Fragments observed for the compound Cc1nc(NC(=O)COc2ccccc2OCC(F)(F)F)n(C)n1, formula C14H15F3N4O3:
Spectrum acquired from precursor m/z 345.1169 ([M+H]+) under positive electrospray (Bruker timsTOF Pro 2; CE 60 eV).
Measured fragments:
LARGE:
111.0672, 112.0746, 125.0826 [C5H9N4+], 139.0619 [C5H7N4O+]
MEDIUM:
84.0558 [C3H6N3+], 113.0822 [C4H9N4+], 121.0287 [C7H5O2+], 122.0364
SMALL:
69.0452, 77.0390 [C6H5+], 98.0355
Collision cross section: 168.0
